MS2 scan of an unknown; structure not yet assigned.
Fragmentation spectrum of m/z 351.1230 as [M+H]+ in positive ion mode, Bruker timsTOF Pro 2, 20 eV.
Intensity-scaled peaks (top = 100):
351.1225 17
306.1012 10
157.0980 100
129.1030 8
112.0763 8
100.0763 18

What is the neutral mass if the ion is [M+H]+? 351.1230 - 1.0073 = 350.1157 Da.
Only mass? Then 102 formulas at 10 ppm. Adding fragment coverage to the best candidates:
C14H18N6O3S -1.1 ppm, 100%
C12H12F2N10O -1.8 ppm, 100%
C15H24Cl2N2O3 -1.9 ppm, 100%
C11H16F2N6O5 +2.0 ppm, 100%
C16H19ClN4O3 +3.3 ppm, 100%
Coverage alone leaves C16H19ClN4O3 and C14H18N6O3S tied. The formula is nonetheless C16H19ClN4O3 (+3.3 ppm, RDBE 9).
Working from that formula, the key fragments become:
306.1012 C15H17ClN3O2+, loss of formamide (or NH3 + CO) (CH3NO)
157.0980 C7H13N2O2+, loss of C9H7ClN2O
129.1030 C6H13N2O+, loss of C10H7ClN2O2
112.0763 C6H10NO+, loss of C10H10ClN3O2
100.0763 C5H10NO+, loss of C11H10ClN3O2; methylene-morpholinium
These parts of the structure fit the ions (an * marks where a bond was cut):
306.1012 *C1C(C)OCCN1CCc1nc(-c2cccc(Cl)c2)no1
157.0980 *CN1CCOC(C)C1C(N)=O
112.0763 *CN1CCOC(C)C1*
100.0763 *C1C(C)OCCN1*
Annotation: CC1OCCN(CCc2nc(-c3cccc(Cl)c3)no2)C1C(N)=O, C16H19ClN4O3
